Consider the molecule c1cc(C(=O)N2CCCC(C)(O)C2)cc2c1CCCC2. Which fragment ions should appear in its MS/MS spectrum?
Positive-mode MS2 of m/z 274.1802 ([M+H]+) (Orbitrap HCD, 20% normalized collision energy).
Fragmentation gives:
Peak m/z,RelativeIntensity (%)
98.0963,6
124.1120,4
159.0804,100
256.1699,57
274.1806,27
